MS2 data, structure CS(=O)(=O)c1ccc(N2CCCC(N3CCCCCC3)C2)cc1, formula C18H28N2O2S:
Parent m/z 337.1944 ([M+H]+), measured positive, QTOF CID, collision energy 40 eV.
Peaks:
238.0904 | 100 C12H16NO2S+
159.1049 | 47 C11H13N+
210.0588 | 11 C10H12NO2S+
158.0970 | 8 C11H12N+
131.0733 | 6 C9H9N+
240.0877 | 6
184.0428 | 5 C8H10NO2S+
182.0278 | 4 C8H8NO2S+
130.0654 | 4 C9H8N+
Ion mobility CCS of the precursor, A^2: 184.7
